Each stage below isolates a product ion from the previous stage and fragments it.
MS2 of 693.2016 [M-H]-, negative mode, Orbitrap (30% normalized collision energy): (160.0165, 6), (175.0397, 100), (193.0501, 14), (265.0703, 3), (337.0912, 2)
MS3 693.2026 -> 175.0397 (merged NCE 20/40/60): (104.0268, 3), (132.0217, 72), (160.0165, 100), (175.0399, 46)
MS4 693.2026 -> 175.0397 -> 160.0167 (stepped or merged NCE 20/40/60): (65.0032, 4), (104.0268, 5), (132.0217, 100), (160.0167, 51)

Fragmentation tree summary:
C32H37O17- -(C22H30O14)-> C10H7O3- -(CH3)-> C9H4O3-
Deduce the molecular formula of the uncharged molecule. C32H38O17. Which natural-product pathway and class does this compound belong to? Shikimates and Phenylpropanoids; Phenylpropanoids (C6-C3). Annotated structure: COc1cc(C=CC(=O)OCC2OC(CO)(OC3OC(CO)C(O)C(O)C3O)C(OC(=O)C=Cc3ccc(O)c(OC)c3)C2O)ccc1O. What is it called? helonioside A.
